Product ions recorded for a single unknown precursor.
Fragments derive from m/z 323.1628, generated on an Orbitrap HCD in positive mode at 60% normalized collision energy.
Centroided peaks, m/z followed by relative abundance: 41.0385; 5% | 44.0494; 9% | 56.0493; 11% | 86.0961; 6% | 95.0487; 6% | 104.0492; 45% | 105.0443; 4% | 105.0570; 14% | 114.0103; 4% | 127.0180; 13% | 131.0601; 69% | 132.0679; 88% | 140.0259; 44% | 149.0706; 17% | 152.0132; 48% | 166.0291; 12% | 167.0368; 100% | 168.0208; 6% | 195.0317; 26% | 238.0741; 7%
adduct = [M+H]+
formula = C16H23ClN4O
smiles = CC(C)N1CCN(C(=O)c2cc(NC3CC3)ncc2Cl)CC1
